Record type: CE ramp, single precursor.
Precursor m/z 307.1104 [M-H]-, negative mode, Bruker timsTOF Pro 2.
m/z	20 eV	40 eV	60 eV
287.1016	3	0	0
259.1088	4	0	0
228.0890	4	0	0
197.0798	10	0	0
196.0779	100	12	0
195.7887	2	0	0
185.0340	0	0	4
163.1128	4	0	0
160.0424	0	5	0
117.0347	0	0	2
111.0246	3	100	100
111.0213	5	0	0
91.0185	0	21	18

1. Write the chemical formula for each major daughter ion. 196.0779 C10H11FNO2-; 91.0185 C6H3O-
2. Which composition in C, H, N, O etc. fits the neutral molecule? C15H17FN2O4
3. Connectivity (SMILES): CCCN(C(=O)c1c(O)cccc1F)C1CC(=O)N(C)C1=O
4. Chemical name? 2-fluoro-6-hydroxy-N-(1-methyl-2,5-dioxopyrrolidin-3-yl)-N-propylbenzamide
